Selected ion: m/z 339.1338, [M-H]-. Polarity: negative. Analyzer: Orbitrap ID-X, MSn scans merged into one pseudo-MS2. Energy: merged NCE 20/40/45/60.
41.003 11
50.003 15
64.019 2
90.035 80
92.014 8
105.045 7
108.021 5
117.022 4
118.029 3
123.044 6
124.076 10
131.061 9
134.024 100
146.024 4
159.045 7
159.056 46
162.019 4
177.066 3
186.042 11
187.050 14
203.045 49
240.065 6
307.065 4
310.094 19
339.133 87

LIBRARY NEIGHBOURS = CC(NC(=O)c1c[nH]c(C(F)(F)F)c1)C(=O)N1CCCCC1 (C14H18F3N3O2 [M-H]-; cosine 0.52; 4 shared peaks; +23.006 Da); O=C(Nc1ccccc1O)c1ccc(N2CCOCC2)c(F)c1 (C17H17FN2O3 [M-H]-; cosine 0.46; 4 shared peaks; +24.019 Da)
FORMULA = C19H20N2O4
GROUPS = phenol; methoxy; benzene ring; pyrazole
SMILES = c1(-c2n[nH]c(C)c2Oc2cccc(OC)c2)ccc(OCC)cc1O
